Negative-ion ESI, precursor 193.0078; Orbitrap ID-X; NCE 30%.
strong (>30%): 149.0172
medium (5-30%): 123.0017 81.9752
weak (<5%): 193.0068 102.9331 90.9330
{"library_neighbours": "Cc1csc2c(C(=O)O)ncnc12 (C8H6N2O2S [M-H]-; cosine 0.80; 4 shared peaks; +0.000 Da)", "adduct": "[M-H]-", "formula": "C8H6N2O2S", "fragments": "149.0172 C7H5N2S-", "smiles": "Cc1nsc2ncc(C(=O)O)cc12"}
